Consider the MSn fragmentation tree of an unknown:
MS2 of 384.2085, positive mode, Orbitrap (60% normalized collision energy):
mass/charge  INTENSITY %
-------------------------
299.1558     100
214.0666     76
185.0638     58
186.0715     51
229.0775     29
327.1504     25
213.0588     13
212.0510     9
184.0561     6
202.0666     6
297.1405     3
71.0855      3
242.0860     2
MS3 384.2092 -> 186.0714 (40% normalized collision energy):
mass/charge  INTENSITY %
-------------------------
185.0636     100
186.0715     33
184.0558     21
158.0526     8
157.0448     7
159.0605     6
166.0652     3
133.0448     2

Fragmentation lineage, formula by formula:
C22H27FN3O2+ -(C10H18N2O2)-> C12H9FN+
{"adduct": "[M+H]+", "formula": "C22H26FN3O2", "class": "Organoheterocyclic compounds > Pyridines and derivatives > Phenylpyridines", "smiles": "C(=O)(NC1CC1)c1cc(F)c(C)c(-c2ccc(C(=O)NCC(C)(C)C)cn2)c1", "name": "Losmapimod"}
